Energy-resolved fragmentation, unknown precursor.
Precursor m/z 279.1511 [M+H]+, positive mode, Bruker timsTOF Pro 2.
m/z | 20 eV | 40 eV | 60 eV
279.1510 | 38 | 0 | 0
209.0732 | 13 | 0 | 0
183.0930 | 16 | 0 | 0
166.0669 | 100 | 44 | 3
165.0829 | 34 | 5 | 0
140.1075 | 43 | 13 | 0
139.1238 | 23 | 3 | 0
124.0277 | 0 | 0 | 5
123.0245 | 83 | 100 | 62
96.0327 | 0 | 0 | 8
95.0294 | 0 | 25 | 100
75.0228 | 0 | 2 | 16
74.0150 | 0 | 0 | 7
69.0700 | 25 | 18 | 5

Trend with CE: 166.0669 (C9H9FNO+) dominant early, 95.0294 (C6H4F+) dominant late.
Formula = C15H19FN2O2
Smiles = C=CC(C)(C)C(=O)NCCNC(=O)c1ccc(F)cc1
